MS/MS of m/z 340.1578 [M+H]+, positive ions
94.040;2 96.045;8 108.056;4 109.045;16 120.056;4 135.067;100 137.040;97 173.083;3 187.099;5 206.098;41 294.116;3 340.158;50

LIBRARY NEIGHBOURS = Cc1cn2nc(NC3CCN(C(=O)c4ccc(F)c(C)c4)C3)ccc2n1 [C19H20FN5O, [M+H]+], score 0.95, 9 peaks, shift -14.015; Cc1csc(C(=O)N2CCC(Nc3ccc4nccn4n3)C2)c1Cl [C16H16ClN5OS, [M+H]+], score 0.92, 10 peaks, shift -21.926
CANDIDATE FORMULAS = C18H18FN5O (+2.9 ppm), C9H21F4N5O4 (-7.2 ppm), C13H21N7O2S (+8.2 ppm); 41 CHNOPSFCl formulas within 10 ppm
FORMULA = C18H18FN5O
NAME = 1-(3-fluoro-2-methylbenzoyl)-N-{imidazo[1,2-b]pyridazin-6-yl}pyrrolidin-3-amine
SMILES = Cc1c(F)cccc1C(=O)N1CCC(Nc2ccc3nccn3n2)C1
INSTRUMENT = Bruker timsTOF Pro 2
COLLISION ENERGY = 40 eV
CCS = 182.2
